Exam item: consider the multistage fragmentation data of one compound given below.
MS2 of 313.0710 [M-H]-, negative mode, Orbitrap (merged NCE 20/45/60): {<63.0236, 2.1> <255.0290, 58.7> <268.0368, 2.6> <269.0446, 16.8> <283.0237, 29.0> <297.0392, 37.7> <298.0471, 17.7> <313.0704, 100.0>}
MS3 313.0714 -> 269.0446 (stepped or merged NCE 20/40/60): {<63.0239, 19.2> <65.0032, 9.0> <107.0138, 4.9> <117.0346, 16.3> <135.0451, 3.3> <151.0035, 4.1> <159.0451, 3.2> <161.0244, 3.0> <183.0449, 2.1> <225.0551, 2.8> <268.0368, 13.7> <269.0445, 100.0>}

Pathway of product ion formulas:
C17H13O6- -(C2H4O)-> C15H9O5-
Question: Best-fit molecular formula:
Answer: C17H14O6
Question: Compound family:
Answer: Flavonoids / O-methylated flavonoids
Question: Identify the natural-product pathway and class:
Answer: Shikimates and Phenylpropanoids / Flavonoids / Flavones
Question: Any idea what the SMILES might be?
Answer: COc1ccc(-c2cc(=O)c3c(O)cc(O)cc3o2)cc1OC
Question: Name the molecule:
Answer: 4'-METHYLCHRYSOERIOL
Question: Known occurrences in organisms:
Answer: Artemisia ludoviciana, Artemisia frigida
